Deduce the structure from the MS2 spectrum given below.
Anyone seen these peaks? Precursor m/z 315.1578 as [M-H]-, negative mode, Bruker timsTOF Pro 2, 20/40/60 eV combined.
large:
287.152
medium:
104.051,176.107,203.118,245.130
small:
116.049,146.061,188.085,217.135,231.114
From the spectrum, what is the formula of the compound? C15H20N6O2. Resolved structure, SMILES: CCC(C)NC(=O)c1ccc(CNC(=O)Cn2cnnn2)cc1.
